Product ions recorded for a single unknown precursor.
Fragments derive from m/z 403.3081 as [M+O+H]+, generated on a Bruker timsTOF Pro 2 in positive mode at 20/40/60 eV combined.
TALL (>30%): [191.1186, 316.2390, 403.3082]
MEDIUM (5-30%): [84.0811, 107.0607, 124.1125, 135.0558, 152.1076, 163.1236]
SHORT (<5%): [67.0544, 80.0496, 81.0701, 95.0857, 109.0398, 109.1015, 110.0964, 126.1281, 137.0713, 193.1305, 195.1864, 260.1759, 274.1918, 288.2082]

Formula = C23H38N4O
Smiles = CC(C)Cn1ncc(C(=O)N2CCC(CCCN3CCCC3)CC2)c1C1CC1
